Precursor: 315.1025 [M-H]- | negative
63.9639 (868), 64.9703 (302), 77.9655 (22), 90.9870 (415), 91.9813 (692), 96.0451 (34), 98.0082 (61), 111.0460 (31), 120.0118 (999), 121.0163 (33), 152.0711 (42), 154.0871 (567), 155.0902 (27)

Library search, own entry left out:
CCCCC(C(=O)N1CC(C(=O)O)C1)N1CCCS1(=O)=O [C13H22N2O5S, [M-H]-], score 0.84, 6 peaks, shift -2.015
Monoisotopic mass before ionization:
316.1093
Possible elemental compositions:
C13H20N2O5S (+1.5 ppm), C19H13FN4 (-8.4 ppm), C10H24N2O5S2 (-9.1 ppm); 61 CHNOPSFCl formulas within 10 ppm
What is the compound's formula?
C13H20N2O5S
Major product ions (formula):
154.0871 C8H12NO2-; 120.0118 C3H6NO2S-; 91.9813 CH2NO2S-; 90.9870 C2H3O2S-; 63.9639 O2S-
Number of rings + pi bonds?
5
Propose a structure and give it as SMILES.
O=C(O)C1CN(C(=O)CN2CCCS2(=O)=O)CC1C1CC1
Which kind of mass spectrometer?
Bruker timsTOF Pro 2
Which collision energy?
60 eV
Collision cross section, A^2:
168.7
